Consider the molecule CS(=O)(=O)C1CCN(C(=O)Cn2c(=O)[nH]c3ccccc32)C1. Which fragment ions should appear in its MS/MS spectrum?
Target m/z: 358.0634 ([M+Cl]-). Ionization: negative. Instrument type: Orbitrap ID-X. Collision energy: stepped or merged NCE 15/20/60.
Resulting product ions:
63.9623(8) [O2S-]  78.9859(14) [CH3O2S-]  117.0461(4) [C7H5N2-]  145.0411(85) [C8H5N2O-]  173.0355(5) [C9H5N2O2-]  322.0868(100) [C14H16N3O4S-]
